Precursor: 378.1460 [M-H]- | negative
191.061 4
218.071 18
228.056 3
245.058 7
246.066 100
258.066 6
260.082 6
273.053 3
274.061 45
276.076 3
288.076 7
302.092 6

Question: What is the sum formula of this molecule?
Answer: C21H21N3O4
Question: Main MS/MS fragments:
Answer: 274.061 C16H8N3O2-; 260.082 C16H10N3O-; 246.066 C15H8N3O-
Question: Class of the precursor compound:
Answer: Organoheterocyclic compounds > Diazanaphthalenes > Benzodiazines
Question: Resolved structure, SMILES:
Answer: C#Cc1cccc(Nc2ncnc3cc(OCCOC)c(OCCO)cc23)c1
Question: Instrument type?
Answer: Orbitrap ID-X
Question: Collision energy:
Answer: NCE 60%
